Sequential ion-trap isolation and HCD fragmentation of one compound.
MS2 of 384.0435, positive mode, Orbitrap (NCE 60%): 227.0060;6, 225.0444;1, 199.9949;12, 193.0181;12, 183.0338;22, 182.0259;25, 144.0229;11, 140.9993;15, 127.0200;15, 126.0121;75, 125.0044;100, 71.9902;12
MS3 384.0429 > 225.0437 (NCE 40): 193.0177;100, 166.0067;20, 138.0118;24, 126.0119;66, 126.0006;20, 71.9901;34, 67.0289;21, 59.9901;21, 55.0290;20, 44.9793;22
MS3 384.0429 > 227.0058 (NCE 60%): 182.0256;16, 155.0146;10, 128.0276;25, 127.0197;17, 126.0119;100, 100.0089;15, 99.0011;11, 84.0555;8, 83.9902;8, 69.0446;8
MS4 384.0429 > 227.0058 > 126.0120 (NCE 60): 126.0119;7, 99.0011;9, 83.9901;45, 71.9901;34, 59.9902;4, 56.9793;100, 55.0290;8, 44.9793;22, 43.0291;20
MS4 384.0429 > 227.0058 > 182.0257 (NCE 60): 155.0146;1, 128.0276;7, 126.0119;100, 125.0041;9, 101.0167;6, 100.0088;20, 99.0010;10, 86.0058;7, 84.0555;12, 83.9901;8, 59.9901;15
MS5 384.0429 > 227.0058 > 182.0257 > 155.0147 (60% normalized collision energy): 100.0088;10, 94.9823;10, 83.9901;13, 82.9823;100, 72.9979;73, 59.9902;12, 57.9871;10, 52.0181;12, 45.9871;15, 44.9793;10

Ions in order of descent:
C13H14N5O5S2+ -(C5H5NO3S)-> C8H9N4O2S+
C13H14N5O5S2+ -(C6H7NO4)-> C7H7N4OS2+ -(C3H3NOS)-> C4H4N3S+
C13H14N5O5S2+ -(C6H7NO4)-> C7H7N4OS2+ -(CHS)-> C6H6N4OS+ -(CHN)-> C5H5N3OS+
{"adduct": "[M+H]+", "formula": "C13H13N5O5S2", "class": "Beta lactams", "smiles": "CON=C(C(=O)NC1C(=O)N2C(C(=O)O)=CCSC12)c1csc(N)n1", "name": "ceftizoxime"}
